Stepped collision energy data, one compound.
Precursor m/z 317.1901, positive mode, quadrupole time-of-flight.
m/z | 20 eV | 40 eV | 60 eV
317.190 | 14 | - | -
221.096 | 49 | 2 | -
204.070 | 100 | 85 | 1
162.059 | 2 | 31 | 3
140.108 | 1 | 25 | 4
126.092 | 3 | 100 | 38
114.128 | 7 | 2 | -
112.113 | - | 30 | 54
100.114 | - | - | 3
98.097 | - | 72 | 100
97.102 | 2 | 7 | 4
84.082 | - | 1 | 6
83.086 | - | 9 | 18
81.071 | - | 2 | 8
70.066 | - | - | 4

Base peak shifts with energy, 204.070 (C8H14NO3S+) first, then 98.097 (C6H12N+) at the top of the ramp.
{"adduct": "[M+H]+", "fragments": "221.096 C8H17N2O3S+, 204.070 C8H14NO3S+, 162.059 C6H12NO2S+, 140.108 C8H14NO+, 126.092 C7H12NO+, 112.113 C7H14N+, 98.097 C6H12N+, 83.086 C6H11+", "formula": "C15H28N2O3S", "smiles": "CC1CCC(NS(=O)(=O)CC(=O)N2CCCCCC2)CC1"}
